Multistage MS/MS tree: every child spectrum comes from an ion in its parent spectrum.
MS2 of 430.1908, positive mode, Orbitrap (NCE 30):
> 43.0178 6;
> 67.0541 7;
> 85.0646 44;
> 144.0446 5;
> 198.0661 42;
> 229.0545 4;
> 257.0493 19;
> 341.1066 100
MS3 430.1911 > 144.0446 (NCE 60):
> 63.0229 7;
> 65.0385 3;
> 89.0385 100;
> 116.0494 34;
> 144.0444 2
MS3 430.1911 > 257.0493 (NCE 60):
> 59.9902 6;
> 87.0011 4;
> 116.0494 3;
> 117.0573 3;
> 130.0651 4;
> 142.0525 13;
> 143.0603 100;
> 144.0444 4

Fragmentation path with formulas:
C21H28N5O3S+ -(C9H19NO2)-> C12H9N4OS+
Note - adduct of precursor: [M+H]+
Which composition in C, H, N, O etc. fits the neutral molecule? C21H27N5O3S
Molecular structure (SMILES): c1ccc2[nH]cc(-c3nnc(SCC(=O)NCCCOC)n3CC3CCCO3)c2c1
